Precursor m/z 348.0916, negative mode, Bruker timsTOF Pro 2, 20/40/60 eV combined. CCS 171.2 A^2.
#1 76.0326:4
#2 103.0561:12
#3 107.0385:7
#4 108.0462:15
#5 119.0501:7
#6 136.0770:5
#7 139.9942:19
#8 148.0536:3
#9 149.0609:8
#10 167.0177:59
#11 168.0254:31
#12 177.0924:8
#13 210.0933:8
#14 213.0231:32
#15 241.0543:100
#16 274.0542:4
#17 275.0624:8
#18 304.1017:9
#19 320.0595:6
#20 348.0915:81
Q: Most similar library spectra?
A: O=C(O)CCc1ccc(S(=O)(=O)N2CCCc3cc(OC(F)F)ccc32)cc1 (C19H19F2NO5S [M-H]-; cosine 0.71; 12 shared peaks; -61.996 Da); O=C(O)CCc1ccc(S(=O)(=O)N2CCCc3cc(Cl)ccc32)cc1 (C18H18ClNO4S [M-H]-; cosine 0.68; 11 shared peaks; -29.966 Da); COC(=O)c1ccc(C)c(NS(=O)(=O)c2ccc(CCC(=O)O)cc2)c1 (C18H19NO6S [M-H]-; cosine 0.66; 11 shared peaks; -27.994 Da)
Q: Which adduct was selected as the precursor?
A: [M-H]-
Q: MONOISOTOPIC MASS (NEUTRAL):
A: 349.0984
Q: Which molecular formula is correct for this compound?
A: C17H19NO5S
Q: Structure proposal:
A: CCOc1ccccc1NS(=O)(=O)c1ccc(CCC(=O)O)cc1
